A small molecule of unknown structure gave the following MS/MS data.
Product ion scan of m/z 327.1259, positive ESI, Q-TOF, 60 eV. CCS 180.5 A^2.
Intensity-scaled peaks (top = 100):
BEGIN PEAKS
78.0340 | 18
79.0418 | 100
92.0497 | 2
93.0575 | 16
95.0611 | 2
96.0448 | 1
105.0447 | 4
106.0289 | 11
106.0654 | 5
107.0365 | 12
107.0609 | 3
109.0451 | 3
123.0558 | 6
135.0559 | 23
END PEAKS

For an [M+H]+ ion, the uncharged species has mass 327.1259 - 1.0073 = 326.1186 Da.
55 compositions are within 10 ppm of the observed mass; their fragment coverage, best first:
C10H15FN10S +0.1 ppm, 100%
C14H16F2N4O3 -1.3 ppm, 100%
C17H15FN4O2 +2.2 ppm, 100%
C12H16ClFN8 +4.8 ppm, 100%
C12H15F5N4O +6.2 ppm, 100%
Fragment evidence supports C17H15FN4O2 and C10H15FN10S equally; accepted formula C17H15FN4O2 at +2.2 ppm with RDBE 12.
How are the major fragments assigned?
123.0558 C6H7N2O+, loss of C11H9FN2O
106.0289 C6H4NO+, loss of C11H12FN3O
105.0447 C6H5N2+, loss of C11H11FN2O2
78.0340 C5H4N+, loss of C12H12FN3O2
Formula C17H15FN4O2 - structure o1nc(-c2ccc(C)c(F)c2)nc1CCNC(=O)c1ccncc1.
